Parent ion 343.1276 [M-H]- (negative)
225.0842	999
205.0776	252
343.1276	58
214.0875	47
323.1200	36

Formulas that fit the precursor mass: C19H18F2N2O2 (+3.6 ppm), C16H22ClF5 (+5.4 ppm), C12H24O11 (+8.8 ppm); 70 CHNOPSFCl formulas within 10 ppm. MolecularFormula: C19H18F2N2O2. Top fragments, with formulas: 323.1200 C19H16FN2O2-, 225.0842 C11H11F2N2O-, 214.0875 C13H12NO2-. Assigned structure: O=C(Nc1ccc(F)cc1F)C1CCCN1C(=O)Cc1ccccc1. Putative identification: N-(2,4-difluorophenyl)-1-(2-phenylacetyl)pyrrolidine-2-carboxamide. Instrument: Bruker timsTOF Pro 2. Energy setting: 20 eV. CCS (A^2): 181.3.
